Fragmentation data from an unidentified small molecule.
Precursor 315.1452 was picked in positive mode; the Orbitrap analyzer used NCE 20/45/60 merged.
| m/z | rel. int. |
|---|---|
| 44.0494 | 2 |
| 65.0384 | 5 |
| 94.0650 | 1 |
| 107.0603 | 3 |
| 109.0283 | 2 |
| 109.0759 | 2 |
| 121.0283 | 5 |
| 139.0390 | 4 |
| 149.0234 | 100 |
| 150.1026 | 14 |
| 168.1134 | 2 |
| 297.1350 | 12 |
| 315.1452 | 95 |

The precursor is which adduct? [M+H]+
Empirical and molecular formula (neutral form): C16H18N4O3
Identify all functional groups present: amide, benzene ring, pyrimidine
In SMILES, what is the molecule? Cc1cc(N(C)C)nc(CNC(=O)c2ccc3c(c2)OCO3)n1
